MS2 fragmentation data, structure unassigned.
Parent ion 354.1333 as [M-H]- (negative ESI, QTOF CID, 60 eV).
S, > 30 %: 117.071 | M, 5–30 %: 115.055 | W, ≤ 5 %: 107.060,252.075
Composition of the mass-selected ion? C20H20NO5-
How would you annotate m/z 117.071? C9H9-
Neutral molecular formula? C20H21NO5
Functional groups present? carboxylic acid, amide, methoxy, benzene ring, pyrrolidine
What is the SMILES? COc1cc(OC)cc(C(=O)N2CC(C(=O)O)C(c3ccccc3)C2)c1
